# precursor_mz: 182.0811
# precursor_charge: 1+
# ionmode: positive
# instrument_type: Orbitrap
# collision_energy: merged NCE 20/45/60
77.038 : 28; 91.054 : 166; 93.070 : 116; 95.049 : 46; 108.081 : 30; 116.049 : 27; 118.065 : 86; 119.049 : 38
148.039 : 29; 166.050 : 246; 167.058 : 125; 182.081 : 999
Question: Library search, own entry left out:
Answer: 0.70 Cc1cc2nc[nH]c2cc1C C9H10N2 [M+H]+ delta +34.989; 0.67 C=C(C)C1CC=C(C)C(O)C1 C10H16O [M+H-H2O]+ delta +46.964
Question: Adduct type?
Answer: [M+H]+
Question: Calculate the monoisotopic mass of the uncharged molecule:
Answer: 181.0739
Question: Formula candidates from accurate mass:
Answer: C9H11NO3 (-0.4 ppm), C7H13F2NS (+0.8 ppm), C4H12ClN5O (+4.3 ppm)
Question: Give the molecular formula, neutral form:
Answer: C9H11NO3
Question: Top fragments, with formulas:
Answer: 167.058 C8H9NO3+, 166.050 C8H8NO3+, 119.049 C8H7O+, 118.065 C8H8N+
Question: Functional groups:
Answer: carboxylic acid; pyridine
Question: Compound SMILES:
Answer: O=c1cc(C(=O)O)cc(C(C)C)[nH]1
